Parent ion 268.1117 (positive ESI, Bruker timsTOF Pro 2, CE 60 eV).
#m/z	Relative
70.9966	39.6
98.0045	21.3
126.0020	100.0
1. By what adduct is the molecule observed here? [M+H]+
2. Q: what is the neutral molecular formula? C12H17N3O2S
3. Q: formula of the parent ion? C12H18N3O2S+
4. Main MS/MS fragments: 126.0020 C5H4NOS+, 98.0045 C4H4NS+
5. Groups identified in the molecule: amide, piperidine, thiazole
6. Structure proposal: Cc1ncsc1C(=O)NCC(=O)N1CCCCC1
